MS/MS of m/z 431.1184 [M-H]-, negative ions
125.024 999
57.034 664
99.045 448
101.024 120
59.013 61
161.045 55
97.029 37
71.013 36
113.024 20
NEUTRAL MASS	432.1268
CANDIDATE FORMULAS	C17H19F3N4O6 (0.0 ppm), C18H24O12 (-2.5 ppm), C25H21ClF4 (-2.6 ppm), C12H23ClF2N8O3S (-3.2 ppm); 119 CHNOPSFCl formulas within 5 ppm
FORMULA	C18H24O12
FRAGMENTS	125.024 C6H5O3-, 101.024 C4H5O3-, 99.045 C5H7O2-, 59.013 C2H3O2-, 57.034 C3H5O-
SMILES	Cc1occc(=O)c1OC1OC(COC(=O)CC(C)(O)CC(=O)O)C(O)C(O)C1O
NAME	Licoagroside B
INSTRUMENT	Orbitrap ID-X
COLLISION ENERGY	NCE 30
